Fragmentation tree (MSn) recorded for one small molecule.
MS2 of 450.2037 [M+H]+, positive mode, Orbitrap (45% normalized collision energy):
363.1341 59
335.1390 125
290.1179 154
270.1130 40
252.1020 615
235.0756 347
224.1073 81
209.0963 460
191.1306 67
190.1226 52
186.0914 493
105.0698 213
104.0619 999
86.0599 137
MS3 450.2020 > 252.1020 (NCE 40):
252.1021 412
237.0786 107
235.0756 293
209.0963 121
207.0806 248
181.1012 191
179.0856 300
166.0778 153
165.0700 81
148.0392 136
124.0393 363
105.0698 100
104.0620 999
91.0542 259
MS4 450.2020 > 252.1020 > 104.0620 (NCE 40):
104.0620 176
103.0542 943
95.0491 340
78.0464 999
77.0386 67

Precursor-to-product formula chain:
C25H28N3O5+ -(C9H14N2O3)-> C16H14NO2+ -(C8H6NO2)-> C8H8+
Q: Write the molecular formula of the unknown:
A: C25H27N3O5
Q: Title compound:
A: Iberdomide
Q: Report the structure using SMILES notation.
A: O=C1CCC(N2Cc3c(OCc4ccc(CN5CCOCC5)cc4)cccc3C2=O)C(=O)N1
